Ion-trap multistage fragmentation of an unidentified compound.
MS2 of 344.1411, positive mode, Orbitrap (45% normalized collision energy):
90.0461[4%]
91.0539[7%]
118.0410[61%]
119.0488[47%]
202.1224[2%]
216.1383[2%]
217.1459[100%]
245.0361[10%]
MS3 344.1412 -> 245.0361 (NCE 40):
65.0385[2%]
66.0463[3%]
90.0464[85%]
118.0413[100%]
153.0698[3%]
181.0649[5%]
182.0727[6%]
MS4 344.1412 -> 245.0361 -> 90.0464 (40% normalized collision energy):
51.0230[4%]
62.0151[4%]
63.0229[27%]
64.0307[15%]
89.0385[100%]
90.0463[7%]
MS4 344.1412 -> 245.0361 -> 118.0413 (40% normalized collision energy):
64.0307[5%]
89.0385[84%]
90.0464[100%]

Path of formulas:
C20H23ClNO2+ -(C6H13N)-> C14H10ClO2+ -(C7H4ClO2)-> C7H6+
C20H23ClNO2+ -(C6H13N)-> C14H10ClO2+ -(C6H4ClO)-> C8H6O+
1. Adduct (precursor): [M+H]+
2. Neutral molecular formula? C20H22ClNO2
3. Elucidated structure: c1ccc(Cl)c(OCc2cccc(C(=O)N3CCCCC3C)c2)c1
